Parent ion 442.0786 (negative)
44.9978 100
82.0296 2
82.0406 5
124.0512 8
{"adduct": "[M+HCOO]-", "neutral_mass": "397.0805", "formula": "C18H15ClF3N3O2", "fragments": "124.0512 C5H6N3O-; 82.0406 C3H4N3-", "smiles": "CC(O)(Cn1cncn1)c1ccc(Oc2ccc(Cl)cc2)cc1C(F)(F)F", "name": "Mefentrifluconazole", "instrument": "Orbitrap ID-X", "collision_energy": "60% (normalized)"}
